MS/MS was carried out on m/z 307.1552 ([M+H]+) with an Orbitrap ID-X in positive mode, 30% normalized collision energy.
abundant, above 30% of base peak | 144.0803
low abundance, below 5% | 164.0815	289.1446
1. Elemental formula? C18H18N4O
2. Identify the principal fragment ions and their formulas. 164.0815 C8H10N3O+, 144.0803 C10H10N+
3. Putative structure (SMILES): O=C(NCCc1c[nH]c2ccccc12)c1cc(C2CC2)ncn1
